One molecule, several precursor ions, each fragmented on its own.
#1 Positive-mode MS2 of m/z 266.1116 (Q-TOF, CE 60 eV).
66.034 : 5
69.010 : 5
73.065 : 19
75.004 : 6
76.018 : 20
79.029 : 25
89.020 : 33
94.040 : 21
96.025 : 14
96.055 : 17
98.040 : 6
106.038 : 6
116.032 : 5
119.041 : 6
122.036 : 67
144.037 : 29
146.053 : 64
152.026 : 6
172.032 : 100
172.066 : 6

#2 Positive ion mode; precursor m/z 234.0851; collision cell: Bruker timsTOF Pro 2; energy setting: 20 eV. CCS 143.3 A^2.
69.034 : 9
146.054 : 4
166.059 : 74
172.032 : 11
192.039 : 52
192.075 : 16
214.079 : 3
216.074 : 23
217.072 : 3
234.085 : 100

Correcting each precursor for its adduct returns 265.1043 from 266.1116 as [M+H]+; 265.1040 from 234.0851 as [M+H-CH3OH]+.
FORMULA	C10H14F3N3O2
FRAGMENTS	from the [M+H]+ precursor, 144.037 C5H4F2N3+; 96.055 C4H6N3+; 94.040 C4H4N3+; 79.029 C4H3N2+; 73.065 C4H9O+
SMILES	CCC(OC)C(=O)Nc1[nH]nc(C(F)(F)F)c1C
NAME	2-methoxy-N-[4-methyl-3-(trifluoromethyl)-1H-pyrazol-5-yl]butanamide
